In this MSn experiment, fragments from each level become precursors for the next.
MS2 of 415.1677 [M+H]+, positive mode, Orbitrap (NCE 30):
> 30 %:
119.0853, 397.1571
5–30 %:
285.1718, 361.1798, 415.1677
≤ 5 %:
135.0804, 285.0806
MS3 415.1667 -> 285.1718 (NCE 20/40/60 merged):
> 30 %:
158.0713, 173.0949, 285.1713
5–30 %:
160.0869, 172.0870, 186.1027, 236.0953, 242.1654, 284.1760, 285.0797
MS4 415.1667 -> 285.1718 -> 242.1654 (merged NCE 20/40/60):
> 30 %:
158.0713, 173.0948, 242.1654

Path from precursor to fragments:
C19H29Cl2N4O2+ -(C3H8Cl2O)-> C16H21N4O+ -(CHNO)-> C15H20N3+
{"formula": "C19H28Cl2N4O2", "name": "Tinostamustine", "smiles": "O=C(CCCCCCc1nc2cc(N(CCCl)CCCl)ccc2n1C)NO"}
